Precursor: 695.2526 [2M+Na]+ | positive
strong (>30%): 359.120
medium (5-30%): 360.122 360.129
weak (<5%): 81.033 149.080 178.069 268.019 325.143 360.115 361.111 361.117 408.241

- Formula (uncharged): C17H21FN2O2S
- Functional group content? amide; thioether; benzene ring; aryl fluoride
- Compound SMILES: c1(CC2(C(=O)N3CSCC3C(=O)N(C)C)CC2)ccccc1F
- MS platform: Bruker timsTOF Pro 2
- CE: 60 eV
- CCS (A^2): 245.5
